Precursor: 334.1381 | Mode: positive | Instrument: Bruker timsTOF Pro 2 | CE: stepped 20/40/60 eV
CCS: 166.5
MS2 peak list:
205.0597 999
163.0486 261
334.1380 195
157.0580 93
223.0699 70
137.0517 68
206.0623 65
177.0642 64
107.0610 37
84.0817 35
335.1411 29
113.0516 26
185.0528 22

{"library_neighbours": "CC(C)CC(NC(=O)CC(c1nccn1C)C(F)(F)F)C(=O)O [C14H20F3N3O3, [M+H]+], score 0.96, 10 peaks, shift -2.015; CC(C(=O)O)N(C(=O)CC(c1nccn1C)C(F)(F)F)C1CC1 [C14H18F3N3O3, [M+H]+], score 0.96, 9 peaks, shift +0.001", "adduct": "[M+H]+", "formula": "C14H18F3N3O3", "diagnostic_ions": "84.0817 = tetrahydropyridinium (piperidine type)", "groups": "carboxylic acid; amide; piperidine; imidazole; trifluoromethyl", "smiles": "C1CCC(C(=O)O)N(C(=O)CC(c2nccn2C)C(F)(F)F)C1"}
